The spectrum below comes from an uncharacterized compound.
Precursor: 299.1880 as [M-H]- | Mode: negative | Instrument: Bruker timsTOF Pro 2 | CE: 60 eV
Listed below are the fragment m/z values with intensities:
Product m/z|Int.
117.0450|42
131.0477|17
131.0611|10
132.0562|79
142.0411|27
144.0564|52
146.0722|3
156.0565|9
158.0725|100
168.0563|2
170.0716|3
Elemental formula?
C17H24N4O
Annotation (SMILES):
c1ccc2[nH]c(N3CCCN(C4CCOCC4)CC3)nc2c1
